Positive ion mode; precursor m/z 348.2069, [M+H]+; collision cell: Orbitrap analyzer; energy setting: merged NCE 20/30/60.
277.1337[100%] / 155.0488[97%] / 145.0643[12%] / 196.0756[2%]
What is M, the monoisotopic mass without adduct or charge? 347.1998
Formulas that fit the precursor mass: C22H25N3O (-0.4 ppm), C16H30ClF4N (-1.9 ppm), C17H25F4N3 (+3.3 ppm), C15H22FN9 (+4.0 ppm); 13 CHNOPSFCl formulas within 5 ppm
Write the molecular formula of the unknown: C22H25N3O
Assign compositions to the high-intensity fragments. 277.1337 C18H17N2O+, 155.0488 C11H7O+
What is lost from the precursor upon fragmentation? C4H9N (pyrrolidine) to 277.1337
Q: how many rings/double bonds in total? 12
Write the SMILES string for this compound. Cn1cccc1C(CNC(=O)c1ccc2ccccc2c1)N1CCCC1
